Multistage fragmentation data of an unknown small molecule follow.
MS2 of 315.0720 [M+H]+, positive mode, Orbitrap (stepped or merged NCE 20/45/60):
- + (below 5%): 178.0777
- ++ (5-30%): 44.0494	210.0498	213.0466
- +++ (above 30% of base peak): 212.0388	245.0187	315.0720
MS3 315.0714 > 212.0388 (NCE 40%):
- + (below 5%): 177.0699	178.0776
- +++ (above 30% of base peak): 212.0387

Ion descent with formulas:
C17H16ClN2S+ -(C3H7N2S)-> C14H9Cl+
{"formula": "C17H15ClN2S", "name": "2-(2-chloro-6,11-dihydrodibenzo[b,e]thiepin-11-yl)-4,5-dihydro-1H-imidazole", "smiles": "Clc1ccc2c(c1)C(C1=NCCN1)c1ccccc1CS2"}
